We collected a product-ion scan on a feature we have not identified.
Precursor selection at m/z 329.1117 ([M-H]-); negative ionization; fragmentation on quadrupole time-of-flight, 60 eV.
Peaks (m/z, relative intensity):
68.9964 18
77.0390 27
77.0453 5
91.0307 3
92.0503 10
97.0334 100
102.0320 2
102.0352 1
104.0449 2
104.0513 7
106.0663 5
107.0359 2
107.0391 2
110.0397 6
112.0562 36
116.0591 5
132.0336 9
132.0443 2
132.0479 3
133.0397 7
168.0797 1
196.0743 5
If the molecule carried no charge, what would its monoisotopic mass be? 330.1191. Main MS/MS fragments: 112.0562 C6H7FN-, 77.0390 C6H5-, 68.9964 CF3-. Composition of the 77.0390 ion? C6H5-. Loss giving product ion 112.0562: C9H9F2NO3. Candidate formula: C15H17F3N2O3. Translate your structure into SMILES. CC1(C(F)(F)F)CCN(C(=O)NCc2cccc(C(=O)O)c2)C1.
